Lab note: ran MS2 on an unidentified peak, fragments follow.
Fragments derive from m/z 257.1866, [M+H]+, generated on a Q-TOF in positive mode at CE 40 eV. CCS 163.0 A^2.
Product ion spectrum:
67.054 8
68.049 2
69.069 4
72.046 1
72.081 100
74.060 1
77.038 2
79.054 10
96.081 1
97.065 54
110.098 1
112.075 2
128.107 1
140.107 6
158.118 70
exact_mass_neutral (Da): 256.1787
Parent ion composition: C13H25N2O3+
Main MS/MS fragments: 158.118 C8H16NO2+; 97.065 C6H9O+; 72.081 C4H10N+
Note: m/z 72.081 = C4H10N+
Neutral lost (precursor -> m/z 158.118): C5H9NO
Are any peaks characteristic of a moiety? 72.081 = valine immonium
Which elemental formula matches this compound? C13H24N2O3
Degree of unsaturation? 3
Which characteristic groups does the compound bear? amide; primary amine; morpholine
Output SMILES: C(=O)(C(N)C(C)C)N1CCOC2(CCOCC2)C1
